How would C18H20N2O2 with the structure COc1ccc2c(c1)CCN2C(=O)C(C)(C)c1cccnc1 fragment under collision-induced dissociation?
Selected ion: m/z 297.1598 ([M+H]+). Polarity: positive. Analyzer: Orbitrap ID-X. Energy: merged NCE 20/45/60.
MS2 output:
above 30% of base peak	297.1597 121.0882 120.0804 106.0647
5-30%	122.0959 79.0413
below 5%	93.0569 134.0596
